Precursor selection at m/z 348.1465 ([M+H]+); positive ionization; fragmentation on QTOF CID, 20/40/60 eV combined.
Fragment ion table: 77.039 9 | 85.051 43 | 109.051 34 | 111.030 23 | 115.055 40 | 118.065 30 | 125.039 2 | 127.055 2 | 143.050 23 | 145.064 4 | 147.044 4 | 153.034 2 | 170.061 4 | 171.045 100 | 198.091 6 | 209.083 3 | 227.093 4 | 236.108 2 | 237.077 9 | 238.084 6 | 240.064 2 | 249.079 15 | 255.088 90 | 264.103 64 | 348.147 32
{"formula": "C19H17N5O2", "smiles": "CC1=C(C(=O)Nc2ccccc2)C(c2cccc(O)c2)n2ncnc2N1"}
